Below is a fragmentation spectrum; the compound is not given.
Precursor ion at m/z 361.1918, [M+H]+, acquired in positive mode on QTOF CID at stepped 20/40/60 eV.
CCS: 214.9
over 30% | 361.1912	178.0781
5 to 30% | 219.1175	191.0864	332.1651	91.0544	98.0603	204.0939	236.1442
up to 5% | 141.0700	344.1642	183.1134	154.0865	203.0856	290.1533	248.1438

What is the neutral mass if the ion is [M+H]+? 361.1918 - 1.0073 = 360.1845 Da.
The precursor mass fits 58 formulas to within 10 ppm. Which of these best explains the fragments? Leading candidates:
C14H26FN6O2P +1.8 ppm, 96%
C23H24N2O2 +2.1 ppm, 100%
C13H25FN8OS -3.0 ppm, 80%
C13H22F2N8O2 +3.2 ppm, 92%
C16H21FN8O +6.4 ppm, 95%
The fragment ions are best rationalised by C23H24N2O2 (delta +2.1 ppm, RDBE 13).
Explained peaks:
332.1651 C22H22NO2+, loss of CH3N
219.1175 C17H15+, loss of C6H10N2O2
191.0864 C15H11+, loss of C8H14N2O2
178.0781 C14H10+, loss of C9H15N2O2
91.0544 C7H7+, loss of C16H18N2O2; benzyl/tropylium
Rough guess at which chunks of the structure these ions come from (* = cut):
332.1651 *C(=O)CCC(*)C(=O)NCC1CC2c3ccccc3C1c1ccccc12
219.1175 *CC1CC2c3ccccc3C1c1ccccc12
191.0864 *CC1c2ccccc2C(*)c2ccccc21
178.0781 *C1c2ccccc2C(*)c2ccccc21
Conclusion: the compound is O=C1CCC(C(=O)NCC2CC3c4ccccc4C2c2ccccc23)CN1, formula C23H24N2O2.
